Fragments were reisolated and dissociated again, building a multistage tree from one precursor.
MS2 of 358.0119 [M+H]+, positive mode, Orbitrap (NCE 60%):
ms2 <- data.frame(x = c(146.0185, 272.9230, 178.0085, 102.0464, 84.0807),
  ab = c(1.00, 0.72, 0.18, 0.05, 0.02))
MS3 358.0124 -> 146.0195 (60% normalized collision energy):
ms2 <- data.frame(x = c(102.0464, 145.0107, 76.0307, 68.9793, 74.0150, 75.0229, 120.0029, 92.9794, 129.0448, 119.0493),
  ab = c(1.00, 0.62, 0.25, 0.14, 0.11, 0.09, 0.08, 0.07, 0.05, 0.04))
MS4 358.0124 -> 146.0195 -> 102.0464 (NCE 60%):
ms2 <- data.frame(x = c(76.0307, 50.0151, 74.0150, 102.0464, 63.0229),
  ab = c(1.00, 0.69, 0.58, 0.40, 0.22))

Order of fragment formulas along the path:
C14H17INS+ -(C5H11IN)-> C9H6S+ -(CS)-> C8H6+
Neutral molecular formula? C14H16INS. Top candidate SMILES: Ic1ccc2scc(CN3CCCCC3)c2c1.
